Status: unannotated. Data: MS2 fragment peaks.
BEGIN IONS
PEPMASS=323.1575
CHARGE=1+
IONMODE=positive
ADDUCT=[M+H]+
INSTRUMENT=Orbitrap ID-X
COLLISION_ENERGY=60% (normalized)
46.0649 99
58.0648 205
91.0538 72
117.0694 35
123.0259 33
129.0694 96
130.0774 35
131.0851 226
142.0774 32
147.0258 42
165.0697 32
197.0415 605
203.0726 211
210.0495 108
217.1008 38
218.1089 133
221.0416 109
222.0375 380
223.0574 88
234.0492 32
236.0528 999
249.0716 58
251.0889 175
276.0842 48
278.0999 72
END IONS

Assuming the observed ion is [M+H]+, M is 323.1575 - 1.0073 = 322.1502 Da.
Mass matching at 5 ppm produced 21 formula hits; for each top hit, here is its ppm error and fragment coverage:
C12H18N8O3 +0.1 ppm, 88%
C20H22N2S -0.5 ppm, 99%
C10H20F2N8S +0.8 ppm, 91%
C20H22N2S (-0.5 ppm, RDBE 11) gives the best fit to the product ions.
Top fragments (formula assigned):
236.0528 C15H10NS+, loss of C5H13N
222.0375 C14H8NS+, loss of C6H15N
203.0726 C15H9N+, loss of C5H14NS
197.0415 C13H9S+, loss of C7H14N2
131.0851 C10H11+, loss of C10H12N2S
Structure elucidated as CN(C)CCCC1c2ccccc2Sc2ccccc2C1C#N; its formula is C20H22N2S.
